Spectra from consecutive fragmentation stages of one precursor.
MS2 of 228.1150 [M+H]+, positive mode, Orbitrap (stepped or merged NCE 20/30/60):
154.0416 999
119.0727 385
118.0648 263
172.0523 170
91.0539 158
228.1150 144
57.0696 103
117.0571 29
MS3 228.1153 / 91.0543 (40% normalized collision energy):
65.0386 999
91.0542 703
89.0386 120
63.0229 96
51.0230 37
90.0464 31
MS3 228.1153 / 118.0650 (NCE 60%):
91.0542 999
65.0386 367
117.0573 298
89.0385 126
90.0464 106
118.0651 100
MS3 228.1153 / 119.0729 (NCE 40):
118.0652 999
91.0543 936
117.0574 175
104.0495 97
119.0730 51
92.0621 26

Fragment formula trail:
C12H19ClNO+, minus C5H12ClNO gives C7H7+
C12H19ClNO+, minus C4H11ClO gives C8H8N+
C12H19ClNO+, minus C4H10ClO gives C8H9N+
1. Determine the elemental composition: C12H18ClNO
2. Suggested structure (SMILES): CC(C)(C)NCC(O)c1ccccc1Cl
